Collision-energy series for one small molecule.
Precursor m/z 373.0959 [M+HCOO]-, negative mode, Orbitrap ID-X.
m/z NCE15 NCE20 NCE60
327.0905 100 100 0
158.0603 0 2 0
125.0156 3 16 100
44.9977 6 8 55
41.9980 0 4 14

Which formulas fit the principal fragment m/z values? 327.0905 C18H16ClN2O2-, 41.9980 CNO-. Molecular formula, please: C18H17ClN2O2. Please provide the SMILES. O=C(Cc1ccc(Cl)cc1)NC1CC(=O)N(c2ccccc2)C1. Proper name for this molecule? 2-(4-chlorophenyl)-N-(5-oxo-1-phenylpyrrolidin-3-yl)acetamide.
